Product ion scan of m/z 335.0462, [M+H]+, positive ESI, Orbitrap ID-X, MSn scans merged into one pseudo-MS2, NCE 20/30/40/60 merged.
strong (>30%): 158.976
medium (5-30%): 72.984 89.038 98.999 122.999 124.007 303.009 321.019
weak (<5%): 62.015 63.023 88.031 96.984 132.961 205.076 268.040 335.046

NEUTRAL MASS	334.0388
PRECURSOR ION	C15H13Cl2N4O+
FRAGMENTS	303.009 C15H9Cl2N2O+, 158.976 C7H5Cl2+, 124.007 C7H5Cl+, 122.999 C7H4Cl+, 89.038 C7H5+
FORMULA	C15H12Cl2N4O
CLASS	Indazoles
GROUPS	amide, benzene ring, pyrazole, aryl chloride
SMILES	NNC(=O)c1nn(Cc2ccc(Cl)cc2Cl)c2ccccc12
NAME	Adjudin
